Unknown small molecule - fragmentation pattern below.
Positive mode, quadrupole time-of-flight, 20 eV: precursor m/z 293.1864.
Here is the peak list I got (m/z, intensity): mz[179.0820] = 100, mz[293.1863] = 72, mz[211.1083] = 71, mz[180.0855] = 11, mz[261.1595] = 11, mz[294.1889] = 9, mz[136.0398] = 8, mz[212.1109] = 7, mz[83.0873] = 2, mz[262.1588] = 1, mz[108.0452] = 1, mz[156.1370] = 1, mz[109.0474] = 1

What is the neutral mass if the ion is [M+H]+? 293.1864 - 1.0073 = 292.1791 Da.
Mass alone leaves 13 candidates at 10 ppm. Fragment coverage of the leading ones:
C9H24N8OS -0.9 ppm, 90%
C16H24N2O3 +1.5 ppm, 88%
C11H25ClN6O +4.4 ppm, 87%
Tie-break: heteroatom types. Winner C16H24N2O3 (+1.5 ppm, RDBE 6); runner-up C9H24N8OS needs more element kinds.
Fragment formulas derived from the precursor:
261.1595 C15H21N2O2+, loss of methanol (CH4O)
211.1083 C10H15N2O3+, loss of C6H10
179.0820 C9H11N2O2+, loss of C7H14O
136.0398 C7H6NO2+, loss of C9H19NO
Fragment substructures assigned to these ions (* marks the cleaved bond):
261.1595 *CCN(C(=O)c1cc(C)nc(O)c1)C1CCC(C)C1
211.1083 *N(CCOC)C(=O)c1cc(C)nc(O)c1
179.0820 *CCN(*)C(=O)c1cc(C)nc(O)c1
136.0398 *C(=O)c1cc(C)nc(O)c1
Assigned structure COCCN(C(=O)c1cc(C)nc(O)c1)C1CCC(C)C1; molecular formula C16H24N2O3.
Closely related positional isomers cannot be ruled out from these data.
